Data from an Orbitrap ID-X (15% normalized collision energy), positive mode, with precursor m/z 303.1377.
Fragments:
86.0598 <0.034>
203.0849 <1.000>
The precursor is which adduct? [M+H]+
What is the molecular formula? C13H22N2O4S
Elucidated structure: CC(C)(C)OC(=O)N1CC(O)CC1C(=O)N1CCSC1
